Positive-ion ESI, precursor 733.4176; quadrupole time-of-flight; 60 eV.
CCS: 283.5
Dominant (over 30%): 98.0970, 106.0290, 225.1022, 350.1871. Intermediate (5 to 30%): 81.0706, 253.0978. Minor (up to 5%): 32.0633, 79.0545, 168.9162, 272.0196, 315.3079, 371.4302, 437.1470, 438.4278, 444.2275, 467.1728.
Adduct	[2M+H]+
Formula	C21H26N4O2
Smiles	NC1CCC(NC(=O)C(Cc2ccccc2)NC(=O)c2cccnc2)CC1
